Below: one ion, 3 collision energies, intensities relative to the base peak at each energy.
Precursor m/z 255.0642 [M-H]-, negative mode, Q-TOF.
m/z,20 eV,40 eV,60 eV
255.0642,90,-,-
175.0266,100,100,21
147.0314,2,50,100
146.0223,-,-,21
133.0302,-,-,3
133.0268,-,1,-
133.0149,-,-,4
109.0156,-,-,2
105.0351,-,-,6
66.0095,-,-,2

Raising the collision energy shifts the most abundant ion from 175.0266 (C7H3N4O2-) to 147.0314 (C6H3N4O-).
Fragments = 175.0266 C7H3N4O2-; 147.0314 C6H3N4O-
Formula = C11H8N6O2
Smiles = O=C(Nc1nnc(-c2ccco2)[nH]1)c1cnccn1
